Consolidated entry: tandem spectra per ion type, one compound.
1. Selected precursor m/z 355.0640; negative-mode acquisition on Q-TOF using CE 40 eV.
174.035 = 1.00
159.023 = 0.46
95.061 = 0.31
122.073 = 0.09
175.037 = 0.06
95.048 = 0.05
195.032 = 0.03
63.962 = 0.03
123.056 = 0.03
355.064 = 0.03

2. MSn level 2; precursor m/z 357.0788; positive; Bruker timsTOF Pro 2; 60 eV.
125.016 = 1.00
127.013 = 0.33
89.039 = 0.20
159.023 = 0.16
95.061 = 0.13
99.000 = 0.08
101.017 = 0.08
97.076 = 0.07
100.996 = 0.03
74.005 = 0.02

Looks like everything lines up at 356.0713 from 355.0640 as [M-H]-; 356.0715 from 357.0788 as [M+H]+ neutral.
Question: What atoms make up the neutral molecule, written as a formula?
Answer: C14H17ClN4O3S
Question: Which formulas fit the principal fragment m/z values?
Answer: from the [M-H]- precursor, 159.023 C5H7N2O2S-; 95.061 C5H7N2-
Question: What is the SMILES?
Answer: Cc1nc(S(=O)(=O)NCC(=O)NCc2ccc(Cl)cc2)cn1C
Question: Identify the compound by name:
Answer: N-[(4-chlorophenyl)methyl]-2-(1,2-dimethyl-1H-imidazole-4-sulfonamido)acetamide
